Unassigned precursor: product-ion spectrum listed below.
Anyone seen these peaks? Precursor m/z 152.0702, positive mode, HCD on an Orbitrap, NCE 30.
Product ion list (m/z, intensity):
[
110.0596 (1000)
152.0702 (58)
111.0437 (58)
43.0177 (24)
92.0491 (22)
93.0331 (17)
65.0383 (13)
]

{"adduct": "[M+H]+", "neutral_mass": "151.0633", "precursor_ion": "C8H10NO2+", "fragments": "110.0596 C6H8NO+", "neutral_losses": "C2H2O (ketene) to 110.0596", "formula": "C8H9NO2", "rdbe": "5", "class": "Benzene and substituted derivatives", "groups": "amide; phenol; benzene ring", "smiles": "CC(=O)Nc1cccc(O)c1", "name": "3-Acetamidophenol", "reported_from": "Nicotiana tabacum"}
